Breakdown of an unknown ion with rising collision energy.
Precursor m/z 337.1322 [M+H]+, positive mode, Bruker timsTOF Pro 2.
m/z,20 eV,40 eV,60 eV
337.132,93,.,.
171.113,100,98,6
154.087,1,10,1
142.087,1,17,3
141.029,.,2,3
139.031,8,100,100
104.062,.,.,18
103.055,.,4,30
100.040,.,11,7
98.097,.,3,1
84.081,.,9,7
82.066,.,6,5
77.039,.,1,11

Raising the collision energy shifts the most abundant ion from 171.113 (C8H15N2O2+) to 139.031 (C8H8Cl+).
{"formula": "C17H21ClN2O3", "smiles": "Cc1ccc(CC(=O)N2CCC(CN3CCOC3=O)C2)c(Cl)c1"}
